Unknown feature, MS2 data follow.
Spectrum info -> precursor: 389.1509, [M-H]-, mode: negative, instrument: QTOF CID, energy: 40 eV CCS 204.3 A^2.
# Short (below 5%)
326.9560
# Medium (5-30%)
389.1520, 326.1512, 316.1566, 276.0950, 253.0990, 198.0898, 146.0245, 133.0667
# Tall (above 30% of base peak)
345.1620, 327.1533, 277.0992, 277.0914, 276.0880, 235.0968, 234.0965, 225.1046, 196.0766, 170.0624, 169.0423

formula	C23H22N2O4
smiles	Cc1ccc(-c2cnc(-c3ccccc3C(=O)N3CCC(C(=O)O)CC3)o2)cc1
